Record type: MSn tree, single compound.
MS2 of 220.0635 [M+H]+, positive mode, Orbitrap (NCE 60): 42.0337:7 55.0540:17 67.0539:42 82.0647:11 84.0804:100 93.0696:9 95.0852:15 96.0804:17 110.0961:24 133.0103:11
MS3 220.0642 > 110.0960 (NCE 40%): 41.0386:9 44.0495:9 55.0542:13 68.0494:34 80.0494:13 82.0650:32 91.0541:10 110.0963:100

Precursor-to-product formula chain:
C8H14NO4S+ -(CH2O4S)-> C7H12N+
Which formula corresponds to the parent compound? C8H13NO4S. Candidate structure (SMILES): CC12CCCN1S(=O)(=O)C(C(=O)O)C2.
